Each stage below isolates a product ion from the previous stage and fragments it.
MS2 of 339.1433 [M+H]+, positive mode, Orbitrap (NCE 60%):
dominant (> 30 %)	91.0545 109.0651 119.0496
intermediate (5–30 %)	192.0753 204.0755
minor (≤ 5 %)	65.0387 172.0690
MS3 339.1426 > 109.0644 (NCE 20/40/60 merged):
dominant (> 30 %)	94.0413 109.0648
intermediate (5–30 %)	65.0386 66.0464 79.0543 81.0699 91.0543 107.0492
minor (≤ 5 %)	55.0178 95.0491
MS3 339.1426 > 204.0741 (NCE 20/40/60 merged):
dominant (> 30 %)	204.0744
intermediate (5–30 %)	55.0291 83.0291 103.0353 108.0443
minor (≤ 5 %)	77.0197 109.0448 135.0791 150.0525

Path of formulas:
C16H18F3N4O+ -(C8H9NO)-> C8H9F3N3+
formula	C16H17F3N4O
smiles	Cc1cccc(C(=O)NCc2nnc3n2CCC(C(F)(F)F)C3)c1
